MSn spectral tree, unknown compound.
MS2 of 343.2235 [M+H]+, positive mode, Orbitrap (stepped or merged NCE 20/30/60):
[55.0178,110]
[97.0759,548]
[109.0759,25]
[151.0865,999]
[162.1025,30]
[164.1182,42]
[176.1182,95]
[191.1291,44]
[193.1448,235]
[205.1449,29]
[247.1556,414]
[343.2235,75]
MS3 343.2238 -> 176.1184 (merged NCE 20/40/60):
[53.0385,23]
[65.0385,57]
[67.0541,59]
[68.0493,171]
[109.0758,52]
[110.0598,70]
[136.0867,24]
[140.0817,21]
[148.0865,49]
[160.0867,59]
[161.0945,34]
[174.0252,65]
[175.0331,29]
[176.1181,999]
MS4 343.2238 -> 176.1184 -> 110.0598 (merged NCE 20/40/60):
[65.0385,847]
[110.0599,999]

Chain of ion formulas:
C18H27N6O+ -(C8H13N3O)-> C10H14N3+
Which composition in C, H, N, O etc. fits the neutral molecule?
C18H26N6O
In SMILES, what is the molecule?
Cc1cc(C)n(CCC(=O)N2CCCC(c3n[nH]c(C4CC4)n3)C2)n1
Give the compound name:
1-[3-(5-CYCLOPROPYL-4H-1,2,4-TRIAZOL-3-YL)PIPERIDIN-1-YL]-3-(3,5-DIMETHYL-1H-PYRAZOL-1-YL)PROPAN-1-ONE
